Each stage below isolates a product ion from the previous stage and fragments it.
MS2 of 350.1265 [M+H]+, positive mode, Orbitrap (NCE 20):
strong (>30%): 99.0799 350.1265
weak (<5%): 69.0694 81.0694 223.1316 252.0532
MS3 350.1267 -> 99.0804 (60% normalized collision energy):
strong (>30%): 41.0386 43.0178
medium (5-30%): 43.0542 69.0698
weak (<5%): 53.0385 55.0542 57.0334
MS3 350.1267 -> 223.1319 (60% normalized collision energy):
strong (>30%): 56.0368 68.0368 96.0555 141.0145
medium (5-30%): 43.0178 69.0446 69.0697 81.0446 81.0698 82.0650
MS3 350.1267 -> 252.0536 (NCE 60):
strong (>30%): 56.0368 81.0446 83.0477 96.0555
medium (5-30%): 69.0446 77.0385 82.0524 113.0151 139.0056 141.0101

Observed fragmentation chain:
C17H21ClN3O3+ -(C11H10ClN3O2)-> C6H11O+
C17H21ClN3O3+ -(C6H10O)-> C11H11ClN3O2+
So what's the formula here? C17H20ClN3O3
Best-matching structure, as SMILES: Clc1ccc(OCC(=O)Nc2cnn(CC3CCOCC3)c2)cc1
